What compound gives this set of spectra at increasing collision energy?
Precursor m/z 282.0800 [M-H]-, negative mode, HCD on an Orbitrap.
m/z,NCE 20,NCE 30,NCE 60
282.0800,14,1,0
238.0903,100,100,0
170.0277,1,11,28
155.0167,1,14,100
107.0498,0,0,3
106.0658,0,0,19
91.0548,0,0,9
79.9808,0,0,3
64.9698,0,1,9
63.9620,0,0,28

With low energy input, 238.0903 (C12H16NO2S-) is the prominent product ion; with high energy input, 155.0167 (C7H7O2S-) is.
Assign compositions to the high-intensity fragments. 238.0903 C12H16NO2S-; 170.0277 C7H8NO2S-; 155.0167 C7H7O2S-; 63.9620 O2S-. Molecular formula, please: C13H17NO4S. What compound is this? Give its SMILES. Cc1ccc(S(=O)(=O)N2CCCC(C(=O)O)C2)cc1.
